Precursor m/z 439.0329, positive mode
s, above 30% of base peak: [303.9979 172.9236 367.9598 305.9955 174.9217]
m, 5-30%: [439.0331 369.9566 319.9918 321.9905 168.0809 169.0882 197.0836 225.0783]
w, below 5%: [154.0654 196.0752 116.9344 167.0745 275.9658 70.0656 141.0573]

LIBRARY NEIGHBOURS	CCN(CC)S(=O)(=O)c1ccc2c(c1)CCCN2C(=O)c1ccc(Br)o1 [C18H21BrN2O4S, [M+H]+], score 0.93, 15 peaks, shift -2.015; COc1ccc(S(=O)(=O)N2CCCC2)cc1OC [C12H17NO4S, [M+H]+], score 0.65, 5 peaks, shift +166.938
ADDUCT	[M+H]+
FORMULA	C18H19BrN2O4S
NAME	1-(5-bromofuran-2-carbonyl)-6-(pyrrolidine-1-sulfonyl)-1,2,3,4-tetrahydroquinoline
SMILES	O=C(c1ccc(Br)o1)N1CCCc2cc(S(=O)(=O)N3CCCC3)ccc21
INSTRUMENT	Bruker timsTOF Pro 2
COLLISION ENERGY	stepped 20/40/60 eV
CCS	191.9
